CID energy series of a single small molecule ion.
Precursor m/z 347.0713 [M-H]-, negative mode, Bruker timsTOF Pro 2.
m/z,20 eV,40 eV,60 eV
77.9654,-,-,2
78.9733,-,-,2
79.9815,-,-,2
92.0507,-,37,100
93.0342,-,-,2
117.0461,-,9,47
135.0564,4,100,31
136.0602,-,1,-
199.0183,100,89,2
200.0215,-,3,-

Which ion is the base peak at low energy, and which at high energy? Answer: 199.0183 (C7H7N2O3S-) and 92.0507 (C6H6N-), respectively.
Note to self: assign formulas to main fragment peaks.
199.0183 C7H7N2O3S-, 92.0507 C6H6N-
What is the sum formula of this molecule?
C16H16N2O5S
Assigned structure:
NC(=O)c1ccc(S(=O)(=O)NCC(C(=O)O)c2ccccc2)cc1
